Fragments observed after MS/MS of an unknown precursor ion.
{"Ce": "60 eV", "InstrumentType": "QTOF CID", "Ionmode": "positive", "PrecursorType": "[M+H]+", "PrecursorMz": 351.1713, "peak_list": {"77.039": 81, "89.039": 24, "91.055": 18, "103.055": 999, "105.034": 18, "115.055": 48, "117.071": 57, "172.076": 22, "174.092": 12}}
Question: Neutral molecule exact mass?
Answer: 350.1630
Question: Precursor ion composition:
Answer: C21H23N2O3+
Question: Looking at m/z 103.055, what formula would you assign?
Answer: C8H7+
Question: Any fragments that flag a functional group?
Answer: 77.039 = phenyl
Question: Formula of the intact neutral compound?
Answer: C21H22N2O3
Question: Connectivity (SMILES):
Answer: COCc1ccc(NC(=O)CCc2nc(C)c(-c3ccccc3)o2)cc1
